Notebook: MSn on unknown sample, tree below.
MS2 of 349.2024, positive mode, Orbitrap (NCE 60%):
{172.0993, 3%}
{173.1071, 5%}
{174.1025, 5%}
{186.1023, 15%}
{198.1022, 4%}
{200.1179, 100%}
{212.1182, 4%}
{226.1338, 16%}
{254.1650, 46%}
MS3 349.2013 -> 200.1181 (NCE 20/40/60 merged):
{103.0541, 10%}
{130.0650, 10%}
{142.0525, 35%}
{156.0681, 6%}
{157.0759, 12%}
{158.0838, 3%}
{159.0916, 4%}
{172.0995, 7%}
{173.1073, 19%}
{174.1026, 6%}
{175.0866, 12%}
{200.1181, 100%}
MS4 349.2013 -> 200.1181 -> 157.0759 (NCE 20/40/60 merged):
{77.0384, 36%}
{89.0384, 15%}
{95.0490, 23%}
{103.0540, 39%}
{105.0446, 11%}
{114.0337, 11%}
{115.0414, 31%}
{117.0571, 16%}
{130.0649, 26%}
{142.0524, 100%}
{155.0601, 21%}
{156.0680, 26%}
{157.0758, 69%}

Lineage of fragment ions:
C21H25N4O+ -(C9H11NO)-> C12H14N3+ -(C2H5N)-> C10H9N2+
- Which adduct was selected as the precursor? [M+H]+
- So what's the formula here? C21H24N4O
- Annotation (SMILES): Cc1cc(C)c2ccc(N3CCCC(COc4ccncc4)C3)nc2n1
- Compound: 2,4-dimethyl-7-{3-[(pyridin-4-yloxy)methyl]piperidin-1-yl}-1,8-naphthyridine
